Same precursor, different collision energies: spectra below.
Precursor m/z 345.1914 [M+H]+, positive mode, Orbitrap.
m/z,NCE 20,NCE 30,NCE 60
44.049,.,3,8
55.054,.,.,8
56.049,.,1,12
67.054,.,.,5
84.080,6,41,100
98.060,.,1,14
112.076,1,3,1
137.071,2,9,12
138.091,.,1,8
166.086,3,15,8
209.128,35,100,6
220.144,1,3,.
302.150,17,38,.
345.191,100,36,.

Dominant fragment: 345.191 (C18H25N4O3+) at low energy, 84.080 (C5H10N+) at high energy.
- Molecular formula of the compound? C18H24N4O3
- What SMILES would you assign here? CN1CC(C(=O)N2CCC(COc3ccc(C4CC4)nn3)C2)CC1=O
